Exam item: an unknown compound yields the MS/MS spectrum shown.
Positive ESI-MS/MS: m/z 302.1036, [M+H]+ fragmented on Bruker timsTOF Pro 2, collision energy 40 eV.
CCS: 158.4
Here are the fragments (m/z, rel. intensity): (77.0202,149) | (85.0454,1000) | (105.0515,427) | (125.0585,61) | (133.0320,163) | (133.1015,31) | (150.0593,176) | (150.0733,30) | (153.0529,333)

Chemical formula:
C11H18F3NO3S
Substructures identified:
amide; trifluoromethyl
What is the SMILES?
N(C(=O)CC(C)(C)C(F)(F)F)C1(C)CCS(=O)(=O)C1
